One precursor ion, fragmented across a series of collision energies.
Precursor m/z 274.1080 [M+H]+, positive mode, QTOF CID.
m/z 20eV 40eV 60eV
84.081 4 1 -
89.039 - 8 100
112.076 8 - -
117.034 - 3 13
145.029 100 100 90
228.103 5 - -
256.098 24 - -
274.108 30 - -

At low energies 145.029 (C9H5O2+) dominates the spectrum; 89.039 (C7H5+) does so at high energies.
Which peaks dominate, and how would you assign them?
256.098 C15H14NO3+, 145.029 C9H5O2+, 117.034 C8H5O+, 89.039 C7H5+
Molecular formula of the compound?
C15H15NO4
Best-matching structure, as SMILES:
O=C(O)C1CCCN(C(=O)c2coc3ccccc23)C1
